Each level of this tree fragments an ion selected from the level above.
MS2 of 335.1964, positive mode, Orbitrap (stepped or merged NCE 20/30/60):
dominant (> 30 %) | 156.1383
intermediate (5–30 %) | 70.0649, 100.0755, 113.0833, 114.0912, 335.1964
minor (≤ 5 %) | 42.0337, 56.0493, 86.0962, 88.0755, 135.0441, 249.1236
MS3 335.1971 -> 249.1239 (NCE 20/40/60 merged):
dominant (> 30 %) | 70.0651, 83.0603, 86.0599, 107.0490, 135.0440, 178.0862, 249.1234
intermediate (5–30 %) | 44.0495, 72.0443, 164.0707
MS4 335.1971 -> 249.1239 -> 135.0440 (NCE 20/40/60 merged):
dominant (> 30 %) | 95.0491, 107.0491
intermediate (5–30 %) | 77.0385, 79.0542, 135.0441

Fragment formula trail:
C18H27N2O4+ -(C5H10O)-> C13H17N2O3+ -(C5H10N2O)-> C8H7O2+
ADDUCT	[M+H]+
FORMULA	C18H26N2O4
SMILES	O=C(O)c1ccc(CNC(=O)C(C)N2CCOC(C(C)C)C2)cc1
